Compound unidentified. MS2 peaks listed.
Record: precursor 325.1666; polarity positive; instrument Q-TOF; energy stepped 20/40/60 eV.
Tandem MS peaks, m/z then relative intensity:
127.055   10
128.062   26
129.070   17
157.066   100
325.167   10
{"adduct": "[M+H]+", "formula": "C18H20N4O2", "smiles": "O=C(c1ccc2c(c1)CCC=C2)N1CCCCC1c1nc(=O)[nH][nH]1"}
